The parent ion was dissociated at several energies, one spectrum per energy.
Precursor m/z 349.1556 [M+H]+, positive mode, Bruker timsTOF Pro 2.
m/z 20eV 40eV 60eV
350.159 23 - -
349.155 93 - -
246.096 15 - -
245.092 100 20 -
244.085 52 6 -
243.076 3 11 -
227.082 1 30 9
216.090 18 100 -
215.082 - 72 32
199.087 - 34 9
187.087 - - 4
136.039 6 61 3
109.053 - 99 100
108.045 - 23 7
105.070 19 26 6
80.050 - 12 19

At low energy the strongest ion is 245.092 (C13H13N2O3+), but at high energy 109.053 (C6H7NO+) outgrows it.
{"fragments": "245.092 C13H13N2O3+, 244.085 C13H12N2O3+, 243.076 C13H11N2O3+, 227.082 C13H11N2O2+, 216.090 C12H12N2O2+, 215.082 C12H11N2O2+, 199.087 C12H11N2O+, 136.039 C7H6NO2+", "formula": "C21H20N2O3", "smiles": "CC(Oc1ccccc1NC(=O)c1ccn(C)c(=O)c1)c1ccccc1"}
